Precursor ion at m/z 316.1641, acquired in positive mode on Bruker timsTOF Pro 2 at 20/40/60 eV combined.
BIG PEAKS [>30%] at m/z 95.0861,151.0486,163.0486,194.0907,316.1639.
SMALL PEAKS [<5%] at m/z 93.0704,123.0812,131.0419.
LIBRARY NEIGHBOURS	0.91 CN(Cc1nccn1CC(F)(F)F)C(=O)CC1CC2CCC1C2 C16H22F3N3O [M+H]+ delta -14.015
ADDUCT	[M+H]+
NEUTRAL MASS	315.1558
FORMULA	C15H20F3N3O
FRAGMENTS	194.0907 C7H11F3N3+, 163.0486 C6H6F3N2+, 151.0486 C5H6F3N2+, 123.0812 C8H11O+, 95.0861 C7H11+
GROUPS	amide, imidazole, trifluoromethyl
SMILES	CN(Cc1nccn1CC(F)(F)F)C(=O)C1CC2CCC1C2
